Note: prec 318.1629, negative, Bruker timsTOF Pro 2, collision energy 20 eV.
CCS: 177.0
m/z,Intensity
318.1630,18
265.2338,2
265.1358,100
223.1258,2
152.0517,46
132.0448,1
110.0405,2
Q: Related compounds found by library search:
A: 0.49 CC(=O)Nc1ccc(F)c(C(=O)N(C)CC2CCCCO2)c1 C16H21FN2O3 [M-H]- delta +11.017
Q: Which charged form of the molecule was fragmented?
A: [M-H]-
Q: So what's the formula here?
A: C17H22FN3O2
Q: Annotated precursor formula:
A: C17H21FN3O2-
Q: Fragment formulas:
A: 265.1358 C14H18FN2O2-, 152.0517 C8H7FNO-
Q: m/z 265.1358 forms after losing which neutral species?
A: C3H3N
Q: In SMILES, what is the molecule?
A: CC(=O)Nc1ccc(F)c(C(=O)N(CCC#N)CC(C)(C)C)c1
Q: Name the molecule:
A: N-(2-cyanoethyl)-N-(2,2-dimethylpropyl)-5-acetamido-2-fluorobenzamide
